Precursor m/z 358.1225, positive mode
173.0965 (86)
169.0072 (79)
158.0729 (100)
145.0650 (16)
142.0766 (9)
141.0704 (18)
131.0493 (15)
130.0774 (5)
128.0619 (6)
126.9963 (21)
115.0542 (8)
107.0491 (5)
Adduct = [M+H]+
Neutral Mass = 357.1147
Formula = C18H19N3O3S
Smiles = COc1ccc(C2=CCN(C(=O)c3csc(NC(C)=O)n3)CC2)cc1
Instrument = Bruker timsTOF Pro 2
Collision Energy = 40 eV
Ccs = 189.2
